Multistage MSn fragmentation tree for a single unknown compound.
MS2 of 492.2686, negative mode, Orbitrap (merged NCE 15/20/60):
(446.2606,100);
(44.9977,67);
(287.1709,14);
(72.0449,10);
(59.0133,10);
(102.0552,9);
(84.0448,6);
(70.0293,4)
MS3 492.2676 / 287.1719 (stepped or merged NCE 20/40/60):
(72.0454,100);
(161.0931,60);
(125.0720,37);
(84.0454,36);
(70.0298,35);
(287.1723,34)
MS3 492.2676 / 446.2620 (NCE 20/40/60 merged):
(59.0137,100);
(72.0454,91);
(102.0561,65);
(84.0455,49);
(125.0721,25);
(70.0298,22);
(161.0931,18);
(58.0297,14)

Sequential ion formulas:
C20H38N5O9-, minus C8H15NO5 gives C12H23N4O4-
C20H38N5O9-, minus CH2O2 gives C19H36N5O7-
ADDUCT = [M+HCOO]-
FORMULA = C19H37N5O7
NP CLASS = Carbohydrates / Polyols / Amino cyclitols
SMILES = CNC1C(O)C(OC2C(N)CC(N)C(OC3OC(CN)=CCC3N)C2O)OCC1(C)O
NAME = sisomicin
REPORTED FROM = Micromonospora inyonensis
